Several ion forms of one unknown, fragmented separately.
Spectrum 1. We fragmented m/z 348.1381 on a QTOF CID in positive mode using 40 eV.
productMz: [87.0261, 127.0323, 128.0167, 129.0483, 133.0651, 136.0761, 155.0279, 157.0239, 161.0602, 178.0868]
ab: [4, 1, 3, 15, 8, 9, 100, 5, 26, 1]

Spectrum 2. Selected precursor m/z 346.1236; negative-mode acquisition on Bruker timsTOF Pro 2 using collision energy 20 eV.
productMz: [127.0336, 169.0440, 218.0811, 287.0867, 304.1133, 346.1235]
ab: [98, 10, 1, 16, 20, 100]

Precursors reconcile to 347.1308 from 348.1381 as [M+H]+; 347.1309 from 346.1236 as [M-H]-.
Q: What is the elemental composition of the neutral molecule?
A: C17H21N3O3S
Q: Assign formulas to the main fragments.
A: from the [M-H]- precursor, 304.1133 C15H18N3O2S-; 287.0867 C15H15N2O2S-; 169.0440 C7H9N2OS-; 127.0336 C5H7N2S-
Q: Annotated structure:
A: COc1ccc(C(CC(=O)Nc2nc(C)c(C)s2)NC(C)=O)cc1
